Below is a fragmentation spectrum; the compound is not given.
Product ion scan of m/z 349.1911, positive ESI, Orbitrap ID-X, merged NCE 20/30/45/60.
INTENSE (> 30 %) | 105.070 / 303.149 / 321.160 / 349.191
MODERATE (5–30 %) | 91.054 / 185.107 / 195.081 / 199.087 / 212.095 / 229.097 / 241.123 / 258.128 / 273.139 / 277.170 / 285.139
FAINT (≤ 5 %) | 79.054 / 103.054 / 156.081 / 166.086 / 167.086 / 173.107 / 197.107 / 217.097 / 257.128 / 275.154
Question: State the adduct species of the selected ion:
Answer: [M+H]+
Question: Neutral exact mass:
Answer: 348.1838
Question: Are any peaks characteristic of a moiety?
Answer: 91.054 = benzyl/tropylium
Question: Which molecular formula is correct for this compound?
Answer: C22H24N2O2
Question: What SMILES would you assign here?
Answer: CCOC(=O)c1cnc2c(C)cc(C)cc2c1NCCc1ccccc1
